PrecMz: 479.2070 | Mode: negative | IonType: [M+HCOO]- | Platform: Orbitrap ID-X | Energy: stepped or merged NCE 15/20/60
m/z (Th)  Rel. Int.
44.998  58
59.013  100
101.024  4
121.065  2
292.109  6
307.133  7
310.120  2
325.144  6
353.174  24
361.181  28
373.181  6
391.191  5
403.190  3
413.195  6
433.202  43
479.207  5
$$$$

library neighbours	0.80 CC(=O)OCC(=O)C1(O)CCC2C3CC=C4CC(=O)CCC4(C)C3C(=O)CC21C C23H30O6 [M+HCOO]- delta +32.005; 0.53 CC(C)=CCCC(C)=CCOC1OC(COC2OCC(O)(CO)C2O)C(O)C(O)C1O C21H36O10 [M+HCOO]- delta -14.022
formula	C24H31FO6
class	Lipids and lipid-like molecules > Steroids and steroid derivatives > Pregnane steroids
name	Dexamethasone acetate
smiles	CC(=O)OCC(=O)C1(O)C(C)CC2C3CCC4=CC(=O)C=CC4(C)C3(F)C(O)CC21C
